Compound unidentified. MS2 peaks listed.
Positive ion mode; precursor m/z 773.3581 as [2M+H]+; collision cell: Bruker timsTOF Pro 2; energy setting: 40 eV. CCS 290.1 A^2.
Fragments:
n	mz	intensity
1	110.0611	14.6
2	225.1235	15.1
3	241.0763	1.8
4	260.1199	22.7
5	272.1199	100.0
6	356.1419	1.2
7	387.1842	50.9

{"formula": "C20H23FN4O3", "groups": "amide, lactam, benzene ring, pyrazole, aryl fluoride", "smiles": "CN1C(=O)CC(CNC(=O)C2CCCO2)C1c1cnn(-c2ccc(F)cc2)c1"}
